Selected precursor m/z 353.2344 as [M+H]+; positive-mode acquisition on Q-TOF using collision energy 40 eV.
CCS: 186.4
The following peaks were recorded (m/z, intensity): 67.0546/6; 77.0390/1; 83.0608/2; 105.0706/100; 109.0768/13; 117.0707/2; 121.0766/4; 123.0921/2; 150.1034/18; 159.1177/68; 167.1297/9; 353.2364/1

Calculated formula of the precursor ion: C21H29N4O+
Identify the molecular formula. C21H28N4O
Annotated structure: Cc1ccccc1C1(C(=O)N2CC(N)C(c3cn(C)cn3)C2)CCCC1
